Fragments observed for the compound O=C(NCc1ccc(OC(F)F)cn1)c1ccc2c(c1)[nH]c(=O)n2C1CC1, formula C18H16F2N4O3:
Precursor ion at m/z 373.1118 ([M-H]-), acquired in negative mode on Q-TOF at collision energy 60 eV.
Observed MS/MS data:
> 30 %: 117.0457 [C7H5N2-] / 131.0249 [C7H3N2O-] / 132.0329 [C7H4N2O-] / 144.0328 [C8H4N2O-] / 145.0404 [C8H5N2O-] / 172.0641 [C10H8N2O-] / 200.0467 [C10H6N3O2-] / 228.0776 [C12H10N3O2-]
CCS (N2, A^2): 197.6
